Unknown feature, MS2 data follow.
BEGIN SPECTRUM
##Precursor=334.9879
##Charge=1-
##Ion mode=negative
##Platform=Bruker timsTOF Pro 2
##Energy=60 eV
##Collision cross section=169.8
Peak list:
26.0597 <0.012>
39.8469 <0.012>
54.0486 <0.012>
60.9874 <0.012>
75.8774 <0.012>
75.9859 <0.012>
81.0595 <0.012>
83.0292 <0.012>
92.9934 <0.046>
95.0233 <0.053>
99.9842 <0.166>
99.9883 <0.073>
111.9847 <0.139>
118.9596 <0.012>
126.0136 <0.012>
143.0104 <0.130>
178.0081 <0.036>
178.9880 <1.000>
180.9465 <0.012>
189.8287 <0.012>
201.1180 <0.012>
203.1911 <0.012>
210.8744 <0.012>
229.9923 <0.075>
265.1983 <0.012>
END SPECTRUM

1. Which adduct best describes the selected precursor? [M-H]-
2. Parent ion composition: C12H7ClF3N2O2S-
3. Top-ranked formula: C12H8ClF3N2O2S
4. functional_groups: amide, benzene ring, thiazole, trifluoromethyl, aryl chloride
5. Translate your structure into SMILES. O=C(NCc1csc(=O)[nH]1)c1ccc(Cl)cc1C(F)(F)F
